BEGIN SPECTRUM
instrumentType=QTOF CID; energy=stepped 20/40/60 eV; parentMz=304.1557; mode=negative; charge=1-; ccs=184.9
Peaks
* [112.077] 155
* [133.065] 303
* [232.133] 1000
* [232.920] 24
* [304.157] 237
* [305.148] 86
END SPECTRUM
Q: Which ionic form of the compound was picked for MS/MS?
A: [M-H]-
Q: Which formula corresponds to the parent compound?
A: C17H23NO4
Q: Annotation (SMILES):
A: Cc1ccc(C2OCCCC2C(=O)N(C)CCC(=O)O)cc1
